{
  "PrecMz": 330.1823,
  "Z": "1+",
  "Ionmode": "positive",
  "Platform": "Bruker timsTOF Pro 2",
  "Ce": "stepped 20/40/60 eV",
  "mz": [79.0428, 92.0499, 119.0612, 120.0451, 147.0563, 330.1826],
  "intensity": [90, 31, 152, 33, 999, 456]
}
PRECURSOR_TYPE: [M+H]+
Molecule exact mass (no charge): 329.1739
Precursor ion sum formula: C18H24N3O3+
Note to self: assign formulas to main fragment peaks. 147.0563 C8H7N2O+, 119.0612 C7H7N2+, 79.0428 C5H5N+
What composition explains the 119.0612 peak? C7H7N2+
How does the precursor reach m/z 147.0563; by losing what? C10H17NO2
MolecularFormula: C18H23N3O3
Q: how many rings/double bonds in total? 9
Substructure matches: amide; pyridine
In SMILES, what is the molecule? CC(C)OC1CCC(NC(=O)c2cc(-c3ccncc3)on2)CC1
